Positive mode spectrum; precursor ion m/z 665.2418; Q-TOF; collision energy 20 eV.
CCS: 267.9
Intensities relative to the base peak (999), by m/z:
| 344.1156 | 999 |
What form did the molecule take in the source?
[2M+Na]+
Formula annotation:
C14H19N5O2S
In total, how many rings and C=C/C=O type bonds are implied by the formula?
8
